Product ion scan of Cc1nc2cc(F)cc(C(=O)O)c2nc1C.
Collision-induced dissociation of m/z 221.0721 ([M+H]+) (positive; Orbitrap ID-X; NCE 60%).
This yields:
53.0386 57
81.0134 51
107.0292 131
108.0244 74
109.0285 49
121.0449 134
128.0495 231
129.0448 74
134.0401 221
135.0354 166
135.0478 64
146.0601 43
148.0558 500
155.0604 237 C10H7N2+
160.0432 751 C9H5FN2+
173.0513 71 C10H6FN2+
174.0589 236 C10H7FN2+
175.0667 999 C10H8FN2+
193.0774 66 C10H10FN2O+
